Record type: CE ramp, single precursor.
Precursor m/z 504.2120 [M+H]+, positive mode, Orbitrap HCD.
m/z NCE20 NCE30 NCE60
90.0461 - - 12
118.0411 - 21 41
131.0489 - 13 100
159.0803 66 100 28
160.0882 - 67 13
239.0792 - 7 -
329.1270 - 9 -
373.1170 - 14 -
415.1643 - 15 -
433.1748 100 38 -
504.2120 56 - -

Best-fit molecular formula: C26H28F3N3O4
Compound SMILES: CCCC(Oc1cc(C)c(-n2cc(C(F)(F)F)cn2)c(C)c1)c1ccc(C(=O)NCCC(=O)O)cc1
Compound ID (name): glucagon receptor antagonists-4
